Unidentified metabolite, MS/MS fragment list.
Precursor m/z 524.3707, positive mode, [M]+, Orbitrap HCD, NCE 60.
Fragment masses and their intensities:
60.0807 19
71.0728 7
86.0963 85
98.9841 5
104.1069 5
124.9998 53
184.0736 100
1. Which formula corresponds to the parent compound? C26H55NO7P+
2. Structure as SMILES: CCCCCCCCCCCCCCCCOCC(COP(=O)(O)OCC[N+](C)(C)C)OC(C)=O
3. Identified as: Platelet activating factor
